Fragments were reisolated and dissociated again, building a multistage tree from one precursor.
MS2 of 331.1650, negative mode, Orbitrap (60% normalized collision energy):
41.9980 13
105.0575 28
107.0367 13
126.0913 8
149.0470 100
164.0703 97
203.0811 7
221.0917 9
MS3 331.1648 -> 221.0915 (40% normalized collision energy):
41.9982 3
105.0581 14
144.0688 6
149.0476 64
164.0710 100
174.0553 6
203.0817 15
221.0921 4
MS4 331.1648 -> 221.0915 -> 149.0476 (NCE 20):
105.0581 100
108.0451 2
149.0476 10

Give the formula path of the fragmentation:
C18H23N2O4- -(C7H10O)-> C11H13N2O3- -(C3H6NO)-> C8H7NO2-
1. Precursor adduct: [M-H]-
2. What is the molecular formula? C18H24N2O4
3. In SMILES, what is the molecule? COC(=O)c1ccc(NC(=O)CNC(=O)C2CCCCC2)c(C)c1
4. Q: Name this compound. Methyl 4-(2-(cyclohexanecarboxamido)acetamido)-3-methylbenzoate
